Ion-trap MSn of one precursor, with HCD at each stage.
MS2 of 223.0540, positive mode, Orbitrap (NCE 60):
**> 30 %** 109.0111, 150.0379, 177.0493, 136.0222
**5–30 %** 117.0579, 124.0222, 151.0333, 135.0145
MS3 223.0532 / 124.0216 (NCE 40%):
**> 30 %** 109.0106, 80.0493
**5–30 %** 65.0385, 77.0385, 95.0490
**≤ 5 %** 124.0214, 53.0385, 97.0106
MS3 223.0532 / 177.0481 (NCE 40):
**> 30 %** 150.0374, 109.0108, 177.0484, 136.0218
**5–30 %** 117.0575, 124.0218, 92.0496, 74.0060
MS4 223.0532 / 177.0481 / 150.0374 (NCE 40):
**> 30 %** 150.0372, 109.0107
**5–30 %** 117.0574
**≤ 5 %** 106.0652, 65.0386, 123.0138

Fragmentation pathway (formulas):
C10H11N2O2S+, minus CH2O2 gives C9H9N2S+, minus CHN gives C8H8NS+
1. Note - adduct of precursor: [M+H]+
2. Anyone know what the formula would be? C10H10N2O2S
3. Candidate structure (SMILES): Cc1nc(-c2cc(C(=O)O)n(C)c2)cs1
